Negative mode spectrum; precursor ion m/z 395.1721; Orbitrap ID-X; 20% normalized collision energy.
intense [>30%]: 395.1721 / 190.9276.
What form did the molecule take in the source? [M-H]-
State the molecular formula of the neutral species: C21H24N4O4
